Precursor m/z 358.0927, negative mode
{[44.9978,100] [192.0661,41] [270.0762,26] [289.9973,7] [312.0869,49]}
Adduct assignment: [M+HCOO]-. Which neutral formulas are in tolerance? C15H17F2NO2S (-1.0 ppm), C9H16F5NO5 (-1.2 ppm), C17H15NO5 (-1.7 ppm), C12H24ClNO2S2 (+2.6 ppm), C18H19NS2 (-4.5 ppm); 25 CHNOPSFCl formulas within 5 ppm. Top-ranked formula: C17H15NO5. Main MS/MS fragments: 312.0869 C17H14NO5-, 192.0661 C10H10NO3-, 44.9978 CHO2-. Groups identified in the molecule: lactone, amide, benzene ring. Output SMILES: CC(=O)Nc1ccc(OC2(C)OC(=O)c3ccccc3O2)cc1. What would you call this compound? Parcetasal. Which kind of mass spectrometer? Orbitrap ID-X. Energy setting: 15% (normalized).
